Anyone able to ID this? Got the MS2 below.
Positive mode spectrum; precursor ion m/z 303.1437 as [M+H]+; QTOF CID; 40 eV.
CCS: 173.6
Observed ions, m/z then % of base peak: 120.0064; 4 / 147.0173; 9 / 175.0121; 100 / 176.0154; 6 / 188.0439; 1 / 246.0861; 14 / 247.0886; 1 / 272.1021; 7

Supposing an [M+H]+ ion, M works out to 303.1437 - 1.0073 = 302.1364 Da.
Taking C13H17F3N4O from the 33 candidates at 10 ppm (+3.2 ppm error, RDBE 6).
Main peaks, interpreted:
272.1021 C12H13F3N3O+, loss of methylamine (CH5N)
246.0861 C10H11F3N3O+, loss of C3H7N
175.0121 C6H2F3N2O+, loss of C7H16N2
147.0173 C5H2F3N2+, loss of C8H16N2O
Annotated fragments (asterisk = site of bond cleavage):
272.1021 *C(C)CN(CC(*)C)C(=O)c1cnc(C(F)(F)F)nc1
175.0121 *C(=O)c1cnc(C(F)(F)F)nc1
147.0173 *c1cnc(C(F)(F)F)nc1
Everything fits CC1CN(C(=O)c2cnc(C(F)(F)F)nc2)CC(C)N1C, a C13H17F3N4O molecule.
